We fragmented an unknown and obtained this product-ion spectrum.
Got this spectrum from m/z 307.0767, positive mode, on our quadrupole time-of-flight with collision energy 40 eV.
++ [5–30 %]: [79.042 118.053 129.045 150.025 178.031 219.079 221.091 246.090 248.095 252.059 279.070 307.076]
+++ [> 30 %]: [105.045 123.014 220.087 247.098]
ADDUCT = [M+H]+
FORMULA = C15H10N6S
SMILES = c1ccc2nc(Sc3nnc(-c4ccncc4)[nH]3)cnc2c1
